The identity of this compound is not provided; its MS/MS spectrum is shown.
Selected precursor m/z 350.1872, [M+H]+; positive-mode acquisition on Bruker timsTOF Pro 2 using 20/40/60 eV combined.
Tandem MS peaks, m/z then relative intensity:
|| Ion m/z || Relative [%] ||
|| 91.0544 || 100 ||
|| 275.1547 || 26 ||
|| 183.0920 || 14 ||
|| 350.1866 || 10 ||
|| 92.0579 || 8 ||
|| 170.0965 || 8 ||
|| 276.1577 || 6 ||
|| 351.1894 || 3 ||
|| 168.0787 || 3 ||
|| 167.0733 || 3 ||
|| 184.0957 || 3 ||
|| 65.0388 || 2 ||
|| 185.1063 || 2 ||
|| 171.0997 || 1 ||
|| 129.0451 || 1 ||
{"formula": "C21H23N3O2", "smiles": "N#Cc1ccccc1N1CCC(NC(=O)COCc2ccccc2)CC1"}
